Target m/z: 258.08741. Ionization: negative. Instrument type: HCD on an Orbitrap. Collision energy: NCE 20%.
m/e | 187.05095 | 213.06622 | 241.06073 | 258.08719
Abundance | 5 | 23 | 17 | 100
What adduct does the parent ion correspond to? [M-H]-
Exact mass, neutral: 259.0957
Formula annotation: C13H13N3O3
Peak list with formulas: 241.06073 C13H9N2O3-, 213.06622 C12H9N2O2-, 187.05095 C10H7N2O2-
What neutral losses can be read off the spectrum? H3N (ammonia) to 241.06073; CH3NO (formamide (or NH3 + CO)) to 213.06622
Suggested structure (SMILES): Nc1cccc2c1CN(C1CCC(=O)NC1=O)C2=O
Name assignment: Lenalidomide
